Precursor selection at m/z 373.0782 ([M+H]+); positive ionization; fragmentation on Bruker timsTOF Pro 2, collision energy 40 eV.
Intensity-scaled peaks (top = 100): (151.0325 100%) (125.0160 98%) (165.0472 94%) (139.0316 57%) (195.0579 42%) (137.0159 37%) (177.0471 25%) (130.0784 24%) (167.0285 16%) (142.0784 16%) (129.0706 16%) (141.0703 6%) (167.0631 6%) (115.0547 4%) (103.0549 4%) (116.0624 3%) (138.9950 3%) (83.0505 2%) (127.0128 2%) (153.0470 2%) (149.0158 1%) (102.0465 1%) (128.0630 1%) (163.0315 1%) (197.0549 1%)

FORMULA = C19H17ClN2O2S
SMILES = O=C(Nc1nc2ccccc2s1)C1(c2ccc(Cl)cc2)CCOCC1
